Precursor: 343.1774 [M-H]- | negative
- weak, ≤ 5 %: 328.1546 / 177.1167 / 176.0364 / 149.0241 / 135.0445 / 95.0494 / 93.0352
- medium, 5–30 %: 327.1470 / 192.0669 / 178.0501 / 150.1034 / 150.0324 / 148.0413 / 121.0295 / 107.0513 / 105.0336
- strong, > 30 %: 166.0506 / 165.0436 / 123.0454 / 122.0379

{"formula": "C18H24N4O3", "groups": "amide; phenol; methoxy; benzene ring", "smiles": "COc1cc(C)cc(C(=O)NCCc2nnc3n2CCCCC3)c1O", "instrument": "Bruker timsTOF Pro 2", "collision_energy": "60 eV", "ccs": "183.4"}
